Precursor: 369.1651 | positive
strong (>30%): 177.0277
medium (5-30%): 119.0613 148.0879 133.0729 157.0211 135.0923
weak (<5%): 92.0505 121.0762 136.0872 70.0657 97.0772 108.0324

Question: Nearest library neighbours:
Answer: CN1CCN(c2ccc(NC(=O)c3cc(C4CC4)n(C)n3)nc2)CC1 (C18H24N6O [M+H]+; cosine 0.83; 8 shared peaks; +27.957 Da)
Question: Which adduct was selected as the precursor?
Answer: [M+H]+
Question: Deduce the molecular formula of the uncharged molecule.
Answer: C16H19F3N6O
Question: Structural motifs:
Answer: amide, tertiary amine, pyridine, piperazine, pyrazole, trifluoromethyl
Question: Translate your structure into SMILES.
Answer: CN1CCN(c2ccc(NC(=O)c3cnn(CC(F)(F)F)c3)nc2)CC1
Question: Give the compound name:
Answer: N-[5-(4-methylpiperazin-1-yl)pyridin-2-yl]-1-(2,2,2-trifluoroethyl)-1H-pyrazole-4-carboxamide
Question: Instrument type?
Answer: Bruker timsTOF Pro 2
Question: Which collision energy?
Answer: 60 eV
Question: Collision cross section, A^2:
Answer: 199.6
